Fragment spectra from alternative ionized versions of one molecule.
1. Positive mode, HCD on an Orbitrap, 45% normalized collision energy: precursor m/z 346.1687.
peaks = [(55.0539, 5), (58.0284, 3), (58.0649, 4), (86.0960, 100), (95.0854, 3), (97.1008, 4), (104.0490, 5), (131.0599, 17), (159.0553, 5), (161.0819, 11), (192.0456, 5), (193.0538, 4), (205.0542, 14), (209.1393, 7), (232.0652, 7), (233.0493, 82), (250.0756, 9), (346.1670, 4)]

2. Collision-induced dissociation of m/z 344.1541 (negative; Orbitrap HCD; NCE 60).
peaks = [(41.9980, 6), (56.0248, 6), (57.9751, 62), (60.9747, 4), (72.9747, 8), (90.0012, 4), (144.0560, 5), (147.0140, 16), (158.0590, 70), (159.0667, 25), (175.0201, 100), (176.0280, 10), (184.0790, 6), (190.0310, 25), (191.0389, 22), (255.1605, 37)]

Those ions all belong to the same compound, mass 345.1614 from 346.1687 as [M+H]+, 345.1614 from 344.1541 as [M-H]-.
Formula	C17H23N5OS
Fragments	from the [M+H]+ precursor, 250.0756 C10H12N5OS+; 233.0493 C10H9N4OS+; 205.0542 C9H9N4S+; 161.0819 C8H9N4+; 86.0960 C5H12N+
Smiles	CC1CCCCC1NC(=O)CSc1nnc(-c2ccccc2)n1N
